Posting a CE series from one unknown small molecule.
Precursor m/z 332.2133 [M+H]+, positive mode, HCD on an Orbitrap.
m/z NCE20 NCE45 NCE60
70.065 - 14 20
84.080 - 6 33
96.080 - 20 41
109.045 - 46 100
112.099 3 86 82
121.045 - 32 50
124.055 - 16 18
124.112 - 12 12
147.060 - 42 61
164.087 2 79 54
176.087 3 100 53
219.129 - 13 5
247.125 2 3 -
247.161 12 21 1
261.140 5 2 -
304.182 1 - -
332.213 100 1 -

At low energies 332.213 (C19H27FN3O+) dominates the spectrum; 109.045 (C7H6F+) does so at high energies.
formula: C19H26FN3O
smiles: O=C(NC1CC1)C(c1ccc(F)cc1)N1CCC(N2CCCC2)C1
